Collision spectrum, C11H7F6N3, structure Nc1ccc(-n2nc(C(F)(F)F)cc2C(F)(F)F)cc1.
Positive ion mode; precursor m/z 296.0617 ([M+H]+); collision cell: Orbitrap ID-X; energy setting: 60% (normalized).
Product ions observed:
• 132.0679 100
• 65.0384 93
• 92.0492 51
• 259.0293 47
• 93.0571 46
• 227.0670 42
• 158.0713 36
• 256.0495 33
• 236.0444 32
• 200.0552 32
• 181.0580 29
• 180.0490 28
